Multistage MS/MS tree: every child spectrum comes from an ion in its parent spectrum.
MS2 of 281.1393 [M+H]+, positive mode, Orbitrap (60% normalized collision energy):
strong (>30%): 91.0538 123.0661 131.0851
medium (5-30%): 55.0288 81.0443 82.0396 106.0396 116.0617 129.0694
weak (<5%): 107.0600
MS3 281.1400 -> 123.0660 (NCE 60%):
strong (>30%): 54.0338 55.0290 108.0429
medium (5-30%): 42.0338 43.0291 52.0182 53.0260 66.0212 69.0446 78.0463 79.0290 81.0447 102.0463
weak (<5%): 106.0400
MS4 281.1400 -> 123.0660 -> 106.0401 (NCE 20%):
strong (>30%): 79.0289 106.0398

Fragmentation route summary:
C16H17N4O+ -(C11H10O)-> C5H7N4+ -(H3N)-> C5H4N3+
What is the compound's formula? C16H16N4O. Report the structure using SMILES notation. Cn1cc(C#N)c(NC(=O)C2CCc3ccccc3C2)n1.
